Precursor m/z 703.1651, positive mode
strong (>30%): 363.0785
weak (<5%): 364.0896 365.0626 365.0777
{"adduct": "[2M+Na]+", "formula": "C18H16N2O3S", "precursor_ion": "C36H32N4NaO6S2+", "instrument": "Bruker timsTOF Pro 2", "collision_energy": "20/40/60 eV combined", "ccs": "268.7"}
